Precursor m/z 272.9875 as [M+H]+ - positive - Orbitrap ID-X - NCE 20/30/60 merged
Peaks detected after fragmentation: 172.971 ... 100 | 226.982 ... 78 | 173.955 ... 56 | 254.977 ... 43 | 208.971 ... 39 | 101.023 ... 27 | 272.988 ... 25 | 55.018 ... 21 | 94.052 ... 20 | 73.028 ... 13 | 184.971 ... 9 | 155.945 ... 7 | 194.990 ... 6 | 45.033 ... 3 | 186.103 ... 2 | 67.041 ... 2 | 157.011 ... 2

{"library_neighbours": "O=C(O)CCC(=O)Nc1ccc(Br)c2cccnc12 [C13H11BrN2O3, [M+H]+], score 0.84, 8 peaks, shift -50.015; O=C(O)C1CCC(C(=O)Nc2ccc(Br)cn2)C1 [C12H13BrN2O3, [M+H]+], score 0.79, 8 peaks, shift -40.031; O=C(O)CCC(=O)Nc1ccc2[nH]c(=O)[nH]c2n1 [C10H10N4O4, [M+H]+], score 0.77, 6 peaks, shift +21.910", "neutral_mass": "271.9797", "formula": "C9H9BrN2O3", "precursor_ion": "C9H10BrN2O3+", "fragments": "254.977 C9H8BrN2O2+, 226.982 C8H8BrN2O+, 172.971 C5H6BrN2+", "smiles": "O=C(O)CCC(=O)Nc1ccc(Br)cn1", "name": "Bikinin"}
